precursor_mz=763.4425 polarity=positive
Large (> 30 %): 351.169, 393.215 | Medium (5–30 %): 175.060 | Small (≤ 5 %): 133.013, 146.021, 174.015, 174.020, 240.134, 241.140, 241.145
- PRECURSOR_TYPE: [2M+Na]+
- Molecular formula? C22H30N2O3
- What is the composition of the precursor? C44H60N4NaO6+
- Fragmentation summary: 393.215 C22H30N2NaO3+; 351.169 C19H24N2NaO3+
- Best-matching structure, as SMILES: n1cccc(OCC(=O)Nc2c(C(C)C)cccc2C(C)C)c1OC(C)C
- Proper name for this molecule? N-[2,6-bis(propan-2-yl)phenyl]-2-{[2-(propan-2-yloxy)pyridin-3-yl]oxy}acetamide
- Instrument: Bruker timsTOF Pro 2
- Energy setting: 60 eV
- CCS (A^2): 275.3
